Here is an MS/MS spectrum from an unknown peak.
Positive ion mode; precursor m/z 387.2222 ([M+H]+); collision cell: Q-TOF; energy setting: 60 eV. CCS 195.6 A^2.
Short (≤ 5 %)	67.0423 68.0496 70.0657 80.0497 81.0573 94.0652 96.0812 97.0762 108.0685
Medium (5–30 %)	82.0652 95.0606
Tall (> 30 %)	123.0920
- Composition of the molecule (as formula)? C21H30N4OS
- Please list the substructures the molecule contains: amide; tertiary amine; piperidine; thiophene; pyrazole
- Candidate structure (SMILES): CCc1nn(C)cc1CN1CCC2(CC1)CC2N(Cc1ccsc1)C(C)=O
